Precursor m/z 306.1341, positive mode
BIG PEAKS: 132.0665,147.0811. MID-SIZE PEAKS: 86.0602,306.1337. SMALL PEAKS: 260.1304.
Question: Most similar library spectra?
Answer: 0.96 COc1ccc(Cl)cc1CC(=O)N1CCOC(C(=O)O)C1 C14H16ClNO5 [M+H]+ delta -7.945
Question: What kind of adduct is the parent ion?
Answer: [M+H]+
Question: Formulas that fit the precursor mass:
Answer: C16H19NO5 (+1.6 ppm), C17H15N5O (-2.7 ppm), C14H24FNOS2 (-5.0 ppm); 30 CHNOPSFCl formulas within 10 ppm
Question: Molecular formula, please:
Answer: C16H19NO5
Question: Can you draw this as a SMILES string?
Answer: O=C(Cc1ccc2c(c1)CCCO2)N1CCOCC1C(=O)O
Question: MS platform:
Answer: Bruker timsTOF Pro 2
Question: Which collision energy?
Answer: 20 eV
Question: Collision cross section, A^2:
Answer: 172.4
